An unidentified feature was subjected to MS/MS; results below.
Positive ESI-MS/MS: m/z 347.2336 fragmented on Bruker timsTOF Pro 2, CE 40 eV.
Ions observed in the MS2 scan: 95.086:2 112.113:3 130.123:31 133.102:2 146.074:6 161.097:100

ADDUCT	[M+H]+
FORMULA	C20H30N2O3
GROUPS	amide, alcohol, benzene ring, pyrrolidine
SMILES	CC(C)(C)c1ccc(C(=O)NCC(=O)N2CCC(CO)C2CC)cc1
